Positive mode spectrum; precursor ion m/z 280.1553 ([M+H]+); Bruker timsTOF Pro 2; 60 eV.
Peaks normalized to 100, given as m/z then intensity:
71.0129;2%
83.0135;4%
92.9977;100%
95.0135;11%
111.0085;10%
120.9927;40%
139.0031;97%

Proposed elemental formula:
C15H21NO4
rdbe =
6
Which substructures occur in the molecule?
carboxylic acid; amide; pyrrolidine; furan
Structure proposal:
CCC(CC)C1CCN(C(=O)c2cc(C(=O)O)co2)C1
Q: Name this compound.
5-[3-(pentan-3-yl)pyrrolidine-1-carbonyl]furan-3-carboxylic acid
